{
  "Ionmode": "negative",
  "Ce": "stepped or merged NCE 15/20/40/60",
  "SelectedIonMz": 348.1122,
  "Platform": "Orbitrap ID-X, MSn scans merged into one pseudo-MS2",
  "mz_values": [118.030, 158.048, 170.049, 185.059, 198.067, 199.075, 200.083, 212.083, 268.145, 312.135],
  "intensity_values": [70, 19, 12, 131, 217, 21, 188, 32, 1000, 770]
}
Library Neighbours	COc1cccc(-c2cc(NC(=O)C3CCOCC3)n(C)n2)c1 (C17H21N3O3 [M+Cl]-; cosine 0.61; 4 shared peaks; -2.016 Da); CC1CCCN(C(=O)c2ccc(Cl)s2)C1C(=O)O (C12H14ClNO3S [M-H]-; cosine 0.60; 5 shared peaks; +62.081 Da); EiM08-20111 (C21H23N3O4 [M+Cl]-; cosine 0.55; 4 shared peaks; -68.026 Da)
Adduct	[M+Cl]-
Formula	C17H19N3O3
Fragments	312.135 C17H18N3O3-; 268.145 C16H18N3O-; 200.083 C11H10N3O-; 198.067 C11H8N3O-; 185.059 C10H7N3O-
Smiles	COc1ccc(-c2cc(N3CCCC(C(=O)O)C3)ncn2)cc1
